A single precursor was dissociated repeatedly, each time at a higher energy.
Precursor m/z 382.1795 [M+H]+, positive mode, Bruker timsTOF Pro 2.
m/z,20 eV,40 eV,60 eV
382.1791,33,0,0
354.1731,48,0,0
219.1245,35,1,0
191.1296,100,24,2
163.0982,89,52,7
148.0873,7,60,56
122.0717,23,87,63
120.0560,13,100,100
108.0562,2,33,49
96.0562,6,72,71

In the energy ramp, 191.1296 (C10H15N4+) starts as the base peak and 120.0560 (C6H6N3+) ends as it.
- Which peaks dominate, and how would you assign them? 219.1245 C11H15N4O+; 191.1296 C10H15N4+; 163.0982 C8H11N4+; 148.0873 C8H10N3+; 122.0717 C6H8N3+; 120.0560 C6H6N3+; 96.0562 C4H6N3+
- Provide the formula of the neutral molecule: C19H20FN7O
- In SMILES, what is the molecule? CC(C(=O)N1CCN(c2ncccn2)CC1)n1cc(-c2ccccc2F)nn1
